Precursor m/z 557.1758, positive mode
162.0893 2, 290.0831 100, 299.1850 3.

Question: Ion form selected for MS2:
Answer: [2M+Na]+
Question: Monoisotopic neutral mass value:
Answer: 267.0929
Question: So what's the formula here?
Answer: C13H17NO3S
Question: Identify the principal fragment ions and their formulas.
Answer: 290.0831 C13H17NNaO3S+
Question: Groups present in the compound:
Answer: carboxylic acid; amide; piperidine; thiophene
Question: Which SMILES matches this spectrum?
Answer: O=C(O)CCC1CCCCN1C(=O)c1cccs1
Question: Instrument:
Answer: Bruker timsTOF Pro 2
Question: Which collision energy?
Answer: 40 eV
Question: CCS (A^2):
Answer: 224.0
